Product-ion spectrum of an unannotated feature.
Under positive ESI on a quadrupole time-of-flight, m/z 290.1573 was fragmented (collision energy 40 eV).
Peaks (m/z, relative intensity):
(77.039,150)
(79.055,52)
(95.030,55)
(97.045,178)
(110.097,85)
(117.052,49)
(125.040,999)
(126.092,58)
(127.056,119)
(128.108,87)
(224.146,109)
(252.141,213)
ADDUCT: [M+H]+
FORMULA: C14H21F2NO3
SMILES: O=C(N1CCC2OCCC2C1)C(F)(F)C1(O)CCCC1
